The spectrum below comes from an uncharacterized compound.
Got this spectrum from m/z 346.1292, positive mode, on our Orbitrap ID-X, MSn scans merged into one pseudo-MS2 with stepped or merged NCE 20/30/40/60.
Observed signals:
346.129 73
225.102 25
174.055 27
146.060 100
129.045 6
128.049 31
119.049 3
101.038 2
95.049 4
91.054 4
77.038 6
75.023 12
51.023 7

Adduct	[M+H]+
Formula	C19H15N5O2
Smiles	c12ccccc1ccnc2C(=O)N1CCC(Oc2nccnc2C#N)C1
